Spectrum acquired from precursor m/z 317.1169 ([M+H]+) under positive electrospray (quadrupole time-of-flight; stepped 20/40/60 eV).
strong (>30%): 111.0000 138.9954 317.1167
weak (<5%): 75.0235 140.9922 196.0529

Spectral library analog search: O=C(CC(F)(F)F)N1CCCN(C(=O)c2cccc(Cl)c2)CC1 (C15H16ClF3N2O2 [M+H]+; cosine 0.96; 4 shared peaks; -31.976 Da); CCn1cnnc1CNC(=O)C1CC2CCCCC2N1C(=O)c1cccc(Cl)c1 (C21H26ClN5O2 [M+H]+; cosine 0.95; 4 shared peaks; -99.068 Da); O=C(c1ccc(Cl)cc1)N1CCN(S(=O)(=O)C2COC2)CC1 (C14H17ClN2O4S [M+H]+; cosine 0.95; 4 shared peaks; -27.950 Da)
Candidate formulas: C16H17ClN4O (+1.7 ppm), C12H22ClFO6 (+2.3 ppm), C8H15F3N6O4 (-3.4 ppm), C15H22Cl2N2O (-4.1 ppm), C9H22ClN4O4P (+9.2 ppm); 61 CHNOPSFCl formulas within 10 ppm
Formula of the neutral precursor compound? C16H17ClN4O
Q: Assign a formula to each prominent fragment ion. 138.9954 C7H4ClO+; 111.0000 C6H4Cl+; 75.0235 C6H3+
Give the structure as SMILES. O=C(c1ccccc1Cl)N1CCCN(c2cnccn2)CC1
Any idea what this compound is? 1-(2-chlorobenzoyl)-4-(pyrazin-2-yl)-1,4-diazepane
